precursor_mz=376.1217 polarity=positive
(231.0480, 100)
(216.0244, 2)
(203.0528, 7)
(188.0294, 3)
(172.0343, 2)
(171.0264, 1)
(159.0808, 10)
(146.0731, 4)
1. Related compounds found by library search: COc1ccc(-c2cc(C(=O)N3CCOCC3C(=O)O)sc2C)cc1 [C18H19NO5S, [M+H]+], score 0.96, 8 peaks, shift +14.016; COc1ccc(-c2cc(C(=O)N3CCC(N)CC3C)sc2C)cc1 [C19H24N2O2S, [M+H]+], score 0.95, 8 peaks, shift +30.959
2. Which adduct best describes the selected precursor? [M+H]+
3. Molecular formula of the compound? C19H21NO5S
4. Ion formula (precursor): C19H22NO5S+
5. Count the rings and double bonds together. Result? 10
6. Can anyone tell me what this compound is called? rac-(2R,6S)-4-[4-(4-methoxyphenyl)-5-methylthiophene-2-carbonyl]-6-methylmorpholine-2-carboxylic acid
7. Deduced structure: COc1ccc(-c2cc(C(=O)N3CC(C)OC(C(=O)O)C3)sc2C)cc1
8. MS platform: Bruker timsTOF Pro 2
9. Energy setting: 40 eV
10. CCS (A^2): 193.4
